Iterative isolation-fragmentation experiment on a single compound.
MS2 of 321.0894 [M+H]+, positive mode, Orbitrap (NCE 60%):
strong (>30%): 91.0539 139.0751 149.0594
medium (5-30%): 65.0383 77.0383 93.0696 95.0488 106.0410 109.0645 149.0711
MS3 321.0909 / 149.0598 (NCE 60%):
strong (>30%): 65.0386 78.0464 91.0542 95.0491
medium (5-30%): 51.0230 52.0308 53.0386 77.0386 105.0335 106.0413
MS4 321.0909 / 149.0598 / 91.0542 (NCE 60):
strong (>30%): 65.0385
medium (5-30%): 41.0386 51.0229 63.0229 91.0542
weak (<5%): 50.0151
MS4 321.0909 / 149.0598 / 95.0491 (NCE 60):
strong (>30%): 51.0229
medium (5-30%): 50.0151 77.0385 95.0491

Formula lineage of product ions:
C15H17N2O4S+, minus C6H8N2O2S gives C9H9O2+, minus C2H2O2 gives C7H7+
C15H17N2O4S+, minus C6H8N2O2S gives C9H9O2+, minus C3H2O gives C6H7O+
Neutral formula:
C15H16N2O4S
Structure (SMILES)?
COc1cc(C(=O)NCc2nc(C)c(C(=O)O)s2)ccc1C
